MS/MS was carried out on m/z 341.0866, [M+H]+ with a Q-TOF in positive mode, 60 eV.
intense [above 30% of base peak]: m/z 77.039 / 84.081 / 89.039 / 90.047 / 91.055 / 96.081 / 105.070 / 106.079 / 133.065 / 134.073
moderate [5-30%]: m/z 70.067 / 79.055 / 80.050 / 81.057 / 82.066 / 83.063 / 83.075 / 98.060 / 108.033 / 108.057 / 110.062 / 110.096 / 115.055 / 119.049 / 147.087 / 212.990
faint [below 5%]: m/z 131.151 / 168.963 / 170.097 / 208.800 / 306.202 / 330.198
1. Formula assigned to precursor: C15H22BrN2O2+
2. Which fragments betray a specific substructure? 84.081 = tetrahydropyridinium (piperidine type), 77.039 = phenyl
3. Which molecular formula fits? C15H21BrN2O2
4. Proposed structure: Cc1ccc(OC(C)C(=O)N2CCCC(N)C2)c(Br)c1
